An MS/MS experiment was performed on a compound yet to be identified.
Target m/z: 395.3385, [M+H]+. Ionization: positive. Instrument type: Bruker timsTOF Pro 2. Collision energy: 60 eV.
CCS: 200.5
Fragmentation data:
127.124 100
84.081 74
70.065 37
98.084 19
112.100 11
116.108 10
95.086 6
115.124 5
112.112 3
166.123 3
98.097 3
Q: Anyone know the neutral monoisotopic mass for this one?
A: 394.3308
Q: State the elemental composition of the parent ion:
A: C22H43N4O2+
Q: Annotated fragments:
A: 127.124 C7H15N2+; 116.108 C6H14NO+; 115.124 C6H15N2+; 112.100 C6H12N2+; 98.084 C5H10N2+; 95.086 C7H11+; 84.081 C5H10N+; 70.065 C4H8N+
Q: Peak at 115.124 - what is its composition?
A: C6H15N2+
Q: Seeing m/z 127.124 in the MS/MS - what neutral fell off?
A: C15H28N2O2
Q: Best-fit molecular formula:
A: C22H42N4O2
Q: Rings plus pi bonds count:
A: 4
Q: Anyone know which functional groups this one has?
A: amide, tertiary amine, piperazine, morpholine
Q: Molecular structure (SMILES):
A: CCN1CCN(CCC(=O)NCC2(N3CCOC(C)(C)C3)CCCCC2)CC1
